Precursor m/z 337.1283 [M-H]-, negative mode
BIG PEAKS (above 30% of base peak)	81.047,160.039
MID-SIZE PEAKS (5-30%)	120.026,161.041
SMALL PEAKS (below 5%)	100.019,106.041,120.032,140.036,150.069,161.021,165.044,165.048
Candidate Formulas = C16H17F3N4O (+0.4 ppm), C16H25F3S2 (+1.8 ppm), C14H22N6S2 (+2.5 ppm), C13H18N6O5 (+5.1 ppm); 59 CHNOPSFCl formulas within 10 ppm
Formula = C16H17F3N4O
Precursor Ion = C16H16F3N4O-
Groups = amide, aniline nitrogen, benzene ring, piperazine, imidazole, trifluoromethyl
Smiles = c1c(N2CCN(C(=O)c3cnc(C)[nH]3)CC2)cccc1C(F)(F)F
Instrument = Bruker timsTOF Pro 2
Collision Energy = 60 eV
Ccs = 183.5
